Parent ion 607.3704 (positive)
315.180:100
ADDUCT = [2M+Na]+
FORMULA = C15H24N4O2
FRAGMENTS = 315.180 C15H24N4NaO2+
RDBE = 6
INSTRUMENT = Bruker timsTOF Pro 2
COLLISION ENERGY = 60 eV
CCS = 233.7
